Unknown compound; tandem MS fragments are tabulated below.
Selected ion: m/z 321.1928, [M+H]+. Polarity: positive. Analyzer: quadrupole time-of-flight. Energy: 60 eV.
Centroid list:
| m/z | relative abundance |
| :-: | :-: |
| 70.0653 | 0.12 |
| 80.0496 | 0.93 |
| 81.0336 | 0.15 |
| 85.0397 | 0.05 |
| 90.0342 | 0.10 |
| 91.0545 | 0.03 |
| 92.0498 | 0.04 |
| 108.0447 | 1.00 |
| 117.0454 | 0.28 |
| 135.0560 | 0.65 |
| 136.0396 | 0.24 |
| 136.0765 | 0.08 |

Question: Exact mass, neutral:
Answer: 320.1848
Question: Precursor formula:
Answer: C16H25N4O3+
Question: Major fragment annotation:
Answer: 136.0396 C7H6NO2+; 135.0560 C7H7N2O+; 117.0454 C7H5N2+; 108.0447 C6H6NO+; 80.0496 C5H6N+
Question: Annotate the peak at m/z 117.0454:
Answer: C7H5N2+
Question: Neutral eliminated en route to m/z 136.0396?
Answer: C9H19N3O
Question: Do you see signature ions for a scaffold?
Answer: 70.0653 = pyrrolinium (proline/pyrrolidine immonium)
Question: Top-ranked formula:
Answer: C16H24N4O3
Question: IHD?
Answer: 7
Question: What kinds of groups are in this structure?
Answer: amide, urea, pyridine, pyrrolidine
Question: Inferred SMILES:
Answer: n1c(CC(=O)NC2CCN(C(=O)NCC)C2)cccc1OCC
